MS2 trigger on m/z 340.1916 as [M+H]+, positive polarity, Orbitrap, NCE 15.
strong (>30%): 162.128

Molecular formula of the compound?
C21H25NO3
Please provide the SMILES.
COC(=O)c1ccc(C(=O)CC(Nc2ccc(C)cc2)C(C)C)cc1
